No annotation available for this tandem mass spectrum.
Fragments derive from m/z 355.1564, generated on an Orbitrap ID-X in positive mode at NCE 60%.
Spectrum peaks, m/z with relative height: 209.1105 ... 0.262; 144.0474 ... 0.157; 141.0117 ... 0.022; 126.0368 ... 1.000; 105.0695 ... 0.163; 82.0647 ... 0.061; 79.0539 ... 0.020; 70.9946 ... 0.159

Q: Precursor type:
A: [M+Na]+
Q: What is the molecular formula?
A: C17H24N4OS
Q: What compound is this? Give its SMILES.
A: CCc1nc(CN2CCCCC2c2nnc(C3CCC3)o2)cs1
